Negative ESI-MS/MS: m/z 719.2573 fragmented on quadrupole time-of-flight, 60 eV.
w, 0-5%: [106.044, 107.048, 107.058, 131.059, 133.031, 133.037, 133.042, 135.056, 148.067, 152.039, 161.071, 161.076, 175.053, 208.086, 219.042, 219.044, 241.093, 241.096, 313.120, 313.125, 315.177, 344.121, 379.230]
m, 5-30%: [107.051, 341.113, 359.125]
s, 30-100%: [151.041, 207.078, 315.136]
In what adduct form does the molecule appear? [2M-H]-. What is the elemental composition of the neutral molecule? C18H20N2O6. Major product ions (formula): 359.125 C18H19N2O6-; 315.136 C17H19N2O4-; 207.078 C10H11N2O3-; 151.041 C8H7O3-; 107.051 C7H7O-. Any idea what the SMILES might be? COc1cc(NC(=O)C2CC=CCC2C(=O)O)ccc1N1CCOC1=O.
